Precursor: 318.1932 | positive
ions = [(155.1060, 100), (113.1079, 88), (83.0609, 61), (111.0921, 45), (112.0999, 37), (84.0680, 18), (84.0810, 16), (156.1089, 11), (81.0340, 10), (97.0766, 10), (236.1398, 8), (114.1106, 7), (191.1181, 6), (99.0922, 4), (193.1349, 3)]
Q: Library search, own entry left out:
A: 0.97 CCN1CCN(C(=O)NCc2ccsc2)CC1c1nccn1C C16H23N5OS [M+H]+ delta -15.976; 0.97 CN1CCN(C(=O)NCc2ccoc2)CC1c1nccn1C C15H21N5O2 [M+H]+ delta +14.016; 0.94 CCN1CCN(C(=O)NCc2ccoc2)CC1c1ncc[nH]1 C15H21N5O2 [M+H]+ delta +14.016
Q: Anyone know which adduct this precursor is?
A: [M+H]+
Q: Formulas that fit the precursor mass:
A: C16H23N5O2 (+2.4 ppm), C15H28ClN3O2 (-3.4 ppm), C13H27ClF3N3 (+4.3 ppm); 15 CHNOPSFCl formulas within 10 ppm
Q: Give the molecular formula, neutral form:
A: C16H23N5O2
Q: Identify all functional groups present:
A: tertiary amine; urea; piperazine; furan; imidazole
Q: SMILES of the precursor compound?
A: CCN1CCN(C(=O)NCc2ccoc2)CC1c1nccn1C
Q: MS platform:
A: Bruker timsTOF Pro 2
Q: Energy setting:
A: 40 eV
Q: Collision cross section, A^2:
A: 172.4
